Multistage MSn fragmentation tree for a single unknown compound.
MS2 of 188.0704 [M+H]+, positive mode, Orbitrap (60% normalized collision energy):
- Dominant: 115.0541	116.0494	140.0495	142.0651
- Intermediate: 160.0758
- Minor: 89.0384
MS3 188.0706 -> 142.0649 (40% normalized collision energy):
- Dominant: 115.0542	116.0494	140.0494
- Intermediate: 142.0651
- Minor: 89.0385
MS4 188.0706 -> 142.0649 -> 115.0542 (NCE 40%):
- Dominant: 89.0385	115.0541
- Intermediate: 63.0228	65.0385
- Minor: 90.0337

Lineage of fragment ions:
C11H10NO2+ -(CH2O2)-> C10H8N+ -(CHN)-> C9H7+
formula: C11H9NO2
smiles: Cc1cc(C(=O)O)nc2ccccc12
name: 4-methylquinoline-2-carboxylic acid
